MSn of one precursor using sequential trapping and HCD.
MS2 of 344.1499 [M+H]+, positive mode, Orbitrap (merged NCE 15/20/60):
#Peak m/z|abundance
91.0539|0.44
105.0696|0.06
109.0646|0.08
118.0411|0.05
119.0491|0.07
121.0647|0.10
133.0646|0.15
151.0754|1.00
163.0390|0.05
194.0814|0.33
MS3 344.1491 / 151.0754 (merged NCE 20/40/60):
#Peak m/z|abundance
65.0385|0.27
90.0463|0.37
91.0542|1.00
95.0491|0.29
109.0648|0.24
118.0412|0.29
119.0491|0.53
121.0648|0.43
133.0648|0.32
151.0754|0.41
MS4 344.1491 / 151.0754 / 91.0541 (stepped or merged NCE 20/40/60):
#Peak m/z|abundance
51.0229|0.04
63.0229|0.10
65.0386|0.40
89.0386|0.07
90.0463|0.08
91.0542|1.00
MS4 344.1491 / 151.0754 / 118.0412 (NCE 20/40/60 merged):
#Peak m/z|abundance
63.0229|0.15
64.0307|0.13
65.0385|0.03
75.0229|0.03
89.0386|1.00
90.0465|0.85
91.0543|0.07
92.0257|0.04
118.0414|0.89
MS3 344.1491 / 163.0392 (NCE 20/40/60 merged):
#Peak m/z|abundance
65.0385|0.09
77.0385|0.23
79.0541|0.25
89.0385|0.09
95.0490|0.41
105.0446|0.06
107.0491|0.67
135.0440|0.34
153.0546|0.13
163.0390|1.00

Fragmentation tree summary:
C19H22NO5+, minus C10H11NO3 gives C9H11O2+, minus C2H4O2 gives C7H7+
C19H22NO5+, minus C10H11NO3 gives C9H11O2+, minus CH5O gives C8H6O+
C19H22NO5+, minus C10H15NO2 gives C9H7O3+
1. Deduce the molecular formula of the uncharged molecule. C19H21NO5
2. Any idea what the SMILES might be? COc1ccc(C(CO)N(C)C(=O)c2cc(C(=O)O)ccc2C)cc1
